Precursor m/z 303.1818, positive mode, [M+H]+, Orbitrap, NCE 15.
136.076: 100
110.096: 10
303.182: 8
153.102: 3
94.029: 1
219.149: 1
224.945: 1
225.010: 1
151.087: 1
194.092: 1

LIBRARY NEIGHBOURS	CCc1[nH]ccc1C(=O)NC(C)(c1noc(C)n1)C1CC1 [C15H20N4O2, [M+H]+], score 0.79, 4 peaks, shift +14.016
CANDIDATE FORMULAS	C16H22N4O2 (+0.8 ppm), C11H25F3N4S (-2.2 ppm), C16H30OS2 (+2.4 ppm), C13H26ClF3N2 (+2.9 ppm), C14H27N2O3P (-4.7 ppm); 9 CHNOPSFCl formulas within 5 ppm
FORMULA	C16H22N4O2
PRECURSOR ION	C16H23N4O2+
SMILES	Cc1nc(C2(NC(=O)c3cccn3C(C)C)CCCC2)no1
